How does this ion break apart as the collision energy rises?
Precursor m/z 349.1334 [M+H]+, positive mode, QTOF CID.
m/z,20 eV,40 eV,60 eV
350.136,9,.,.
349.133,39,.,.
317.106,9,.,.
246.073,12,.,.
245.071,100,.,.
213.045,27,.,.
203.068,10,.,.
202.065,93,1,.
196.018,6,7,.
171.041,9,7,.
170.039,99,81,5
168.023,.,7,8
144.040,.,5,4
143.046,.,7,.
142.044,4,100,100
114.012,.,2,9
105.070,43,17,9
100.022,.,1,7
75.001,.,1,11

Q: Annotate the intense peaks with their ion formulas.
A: 170.039 C6H8N3OS+, 142.044 C5H8N3S+, 105.070 C8H9+
Q: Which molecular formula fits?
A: C16H20N4O3S
Q: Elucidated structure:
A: COC(=O)CCCc1nnc(NC(=O)NC(C)c2ccccc2)s1
Q: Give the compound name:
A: methyl 4-(5-{[(1-phenylethyl)carbamoyl]amino}-1,3,4-thiadiazol-2-yl)butanoate
